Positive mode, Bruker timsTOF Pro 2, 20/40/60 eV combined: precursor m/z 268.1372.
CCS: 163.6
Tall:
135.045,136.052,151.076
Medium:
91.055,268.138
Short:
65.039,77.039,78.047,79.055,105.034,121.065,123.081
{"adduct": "[M+H]+", "formula": "C14H21NO2S", "smiles": "COc1cccc(CNC2CCSCC2)c1OC"}
